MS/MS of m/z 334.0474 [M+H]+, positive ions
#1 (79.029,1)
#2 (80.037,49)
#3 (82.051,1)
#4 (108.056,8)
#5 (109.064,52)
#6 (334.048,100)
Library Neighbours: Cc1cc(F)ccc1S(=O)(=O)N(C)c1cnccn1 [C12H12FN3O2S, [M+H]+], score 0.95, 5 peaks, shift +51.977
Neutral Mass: 333.0395
Formula: C12H10F3N3O3S
Fragments: 108.056 C5H6N3+, 80.037 C4H4N2+
Smiles: CN(c1cnccn1)S(=O)(=O)c1cccc(OC(F)(F)F)c1
Instrument: Bruker timsTOF Pro 2
Collision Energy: 20/40/60 eV combined
Ccs: 167.8
